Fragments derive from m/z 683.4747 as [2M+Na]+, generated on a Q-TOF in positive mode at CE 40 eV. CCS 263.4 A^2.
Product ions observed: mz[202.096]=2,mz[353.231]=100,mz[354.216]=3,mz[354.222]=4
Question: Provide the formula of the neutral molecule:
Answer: C19H30N4O
Question: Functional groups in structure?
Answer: urea; pyrazole
Question: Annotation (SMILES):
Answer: Cc1cc(C)n(CCCNC(=O)N2CC3CC4CC(C3)CC2C4)n1
